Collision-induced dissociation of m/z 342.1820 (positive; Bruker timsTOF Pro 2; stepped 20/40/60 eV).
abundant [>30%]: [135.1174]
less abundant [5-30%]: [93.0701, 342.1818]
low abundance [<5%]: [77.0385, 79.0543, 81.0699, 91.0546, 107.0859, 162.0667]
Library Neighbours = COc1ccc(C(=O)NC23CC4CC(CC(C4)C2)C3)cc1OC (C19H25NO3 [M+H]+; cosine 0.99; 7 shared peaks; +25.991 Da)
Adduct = [M+H]+
Neutral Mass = 341.1739
Formula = C19H23N3O3
Fragments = 135.1174 C10H15+; 107.0859 C8H11+; 93.0701 C7H9+; 79.0543 C6H7+
Smiles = O=C(OCCn1nc2ccccn2c1=O)C12CC3CC(CC(C3)C1)C2
